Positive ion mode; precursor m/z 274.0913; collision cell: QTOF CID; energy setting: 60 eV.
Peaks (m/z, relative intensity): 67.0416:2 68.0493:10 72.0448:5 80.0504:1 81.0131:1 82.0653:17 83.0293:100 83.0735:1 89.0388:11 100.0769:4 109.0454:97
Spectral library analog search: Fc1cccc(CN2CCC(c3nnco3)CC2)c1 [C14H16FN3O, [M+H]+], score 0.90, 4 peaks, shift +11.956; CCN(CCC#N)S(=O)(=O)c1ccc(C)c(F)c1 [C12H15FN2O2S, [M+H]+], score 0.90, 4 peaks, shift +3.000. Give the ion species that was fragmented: [M+H]+. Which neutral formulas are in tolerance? C12H16FNO3S (+1.9 ppm), C7H11F4N5O2 (-3.2 ppm), C8H15N7S2 (+3.6 ppm); 25 CHNOPSFCl formulas within 10 ppm. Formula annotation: C12H16FNO3S. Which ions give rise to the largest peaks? 109.0454 C7H6F+; 100.0769 C5H10NO+; 89.0388 C7H5+; 82.0653 C5H8N+; 72.0448 C3H6NO+; 68.0493 C4H6N+. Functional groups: alcohol; sulfonamide; benzene ring; piperidine; aryl fluoride. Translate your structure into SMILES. Cc1cc(F)ccc1S(=O)(=O)N1CCC(O)CC1. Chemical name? 1-(4-fluoro-2-methylbenzenesulfonyl)piperidin-4-ol.
